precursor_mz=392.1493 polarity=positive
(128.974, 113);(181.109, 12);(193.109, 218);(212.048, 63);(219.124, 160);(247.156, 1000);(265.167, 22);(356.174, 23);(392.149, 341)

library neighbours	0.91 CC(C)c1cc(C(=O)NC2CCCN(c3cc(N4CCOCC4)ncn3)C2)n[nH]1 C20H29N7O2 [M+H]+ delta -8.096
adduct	[M+H]+
neutral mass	391.1411
candidate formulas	C16H26F5NS2 (-1.7 ppm), C18H22ClN5O3 (+2.3 ppm), C27H21NS (+6.5 ppm), C11H27ClFN7OS2 (+7.5 ppm); 117 CHNOPSFCl formulas within 10 ppm
formula	C18H22ClN5O3
fragments	247.156 C13H19N4O+, 219.124 C11H15N4O+, 212.048 C10H11ClNO2+, 193.109 C9H13N4O+, 128.974 C5H2ClO2+
smiles	O=C(NC1CCCN(c2cc(N3CCOCC3)ncn2)C1)c1ccoc1Cl
instrument	Bruker timsTOF Pro 2
collision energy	40 eV
ccs	193.5
